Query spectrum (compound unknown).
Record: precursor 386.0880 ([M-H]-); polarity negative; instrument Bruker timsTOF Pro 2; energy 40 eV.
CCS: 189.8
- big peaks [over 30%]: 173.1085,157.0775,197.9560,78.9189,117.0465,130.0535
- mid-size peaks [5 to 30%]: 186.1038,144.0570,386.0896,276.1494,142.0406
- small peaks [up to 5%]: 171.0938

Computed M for [M-H]-: 386.0880 + 1.0073 = 387.0953
Allowing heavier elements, C19H22BrN3O fits at +1.7 ppm (RDBE 10).
Fragment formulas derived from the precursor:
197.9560 C7H5BrNO-, loss of C12H16N2
186.1038 C11H12N3-, loss of C8H9BrO
173.1085 C11H13N2-, loss of C8H8BrNO
157.0775 C10H9N2-, loss of C9H12BrNO
130.0535 C8H6N2-, loss of C11H15BrNO
117.0465 C7H5N2-, loss of C12H16BrNO
78.9189 Br-, loss of C19H21N3O; bromide
The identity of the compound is COc1ccc(CNC(c2nc3ccccc3[nH]2)C(C)C)cc1Br, formula C19H22BrN3O.
